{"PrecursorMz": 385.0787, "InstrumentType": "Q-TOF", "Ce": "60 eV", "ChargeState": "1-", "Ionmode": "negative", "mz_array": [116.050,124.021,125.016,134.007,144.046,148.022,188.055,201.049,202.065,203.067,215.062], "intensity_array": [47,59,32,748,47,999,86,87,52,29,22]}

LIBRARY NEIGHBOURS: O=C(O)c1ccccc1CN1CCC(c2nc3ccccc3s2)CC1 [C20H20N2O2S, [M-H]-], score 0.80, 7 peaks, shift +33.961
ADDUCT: [M-H]-
FORMULA: C20H19ClN2O2S
SMILES: O=C(O)c1cccc(Cl)c1CN1CCC(c2nc3ccccc3s2)CC1
